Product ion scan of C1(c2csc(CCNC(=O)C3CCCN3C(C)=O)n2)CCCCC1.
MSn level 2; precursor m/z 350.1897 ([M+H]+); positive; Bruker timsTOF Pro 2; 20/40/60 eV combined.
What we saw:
LOW [≤ 5 %]: m/z 112.0223 [C5H6NS+]; 124.0221 [C6H6NS+]; 182.1003 [C10H16NS+]; 211.1265 [C11H19N2S+]
MID [5–30 %]: m/z 139.0875 [C7H11N2O+]; 140.0715 [C7H10NO2+]; 196.0974; 332.1788 [C18H26N3OS+]
HIGH [> 30 %]: m/z 70.0655 [C4H8N+]; 112.0765 [C6H10NO+]; 194.1005 [C11H16NS+]; 350.1903 [C18H28N3O2S+]
